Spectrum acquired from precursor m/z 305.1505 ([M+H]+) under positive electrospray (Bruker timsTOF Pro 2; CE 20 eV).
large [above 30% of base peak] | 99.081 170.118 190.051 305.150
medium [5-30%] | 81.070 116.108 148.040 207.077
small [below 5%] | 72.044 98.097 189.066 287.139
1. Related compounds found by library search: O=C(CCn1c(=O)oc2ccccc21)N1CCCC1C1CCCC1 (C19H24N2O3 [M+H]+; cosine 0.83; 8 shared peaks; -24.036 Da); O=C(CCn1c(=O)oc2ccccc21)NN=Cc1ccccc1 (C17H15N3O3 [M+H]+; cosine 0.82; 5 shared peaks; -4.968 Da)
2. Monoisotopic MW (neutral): 304.1423
3. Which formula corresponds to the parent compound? C16H20N2O4
4. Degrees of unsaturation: 8
5. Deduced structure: CC(NC(=O)CCn1c(=O)oc2ccccc21)C1CCCO1
